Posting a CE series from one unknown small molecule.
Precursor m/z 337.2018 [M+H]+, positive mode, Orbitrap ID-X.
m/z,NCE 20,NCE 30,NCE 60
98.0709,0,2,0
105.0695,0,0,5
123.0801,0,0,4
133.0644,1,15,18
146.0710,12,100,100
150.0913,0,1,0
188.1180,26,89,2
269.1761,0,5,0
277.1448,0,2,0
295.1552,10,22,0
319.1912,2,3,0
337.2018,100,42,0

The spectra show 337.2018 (C20H25N4O+) as the strongest signal at low energy, with 146.0710 (C8H8N3+) taking its place at high energy.
{"formula": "C20H24N4O", "smiles": "Cc1cc(C)cc(C(=O)NCCc2nc3cccnc3n2C(C)C)c1", "name": "3,5-DIMETHYL-N-{2-[3-(PROPAN-2-YL)-3H-IMIDAZO[4,5-B]PYRIDIN-2-YL]ETHYL}BENZAMIDE"}
